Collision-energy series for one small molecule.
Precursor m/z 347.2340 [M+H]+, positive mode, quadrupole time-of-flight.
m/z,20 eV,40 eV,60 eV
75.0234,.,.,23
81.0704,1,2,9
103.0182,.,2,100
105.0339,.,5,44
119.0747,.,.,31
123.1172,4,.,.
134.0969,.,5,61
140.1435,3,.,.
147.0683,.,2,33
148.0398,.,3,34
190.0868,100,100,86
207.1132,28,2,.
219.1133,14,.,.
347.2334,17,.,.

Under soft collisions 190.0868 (C11H12NO2+) leads; under hard collisions 103.0182 (C7H3O+) leads.
Label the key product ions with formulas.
219.1133 C12H15N2O2+; 207.1132 C11H15N2O2+; 190.0868 C11H12NO2+; 148.0398 C8H6NO2+; 147.0683 C9H9NO+; 134.0969 C9H12N+; 119.0747 C8H9N+; 105.0339 C7H5O+
Which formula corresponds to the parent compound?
C20H30N2O3
Give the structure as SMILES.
C(C)(C)NC(=O)c1ccc(C(=O)NCC2CCOC2C(C)(C)C)cc1
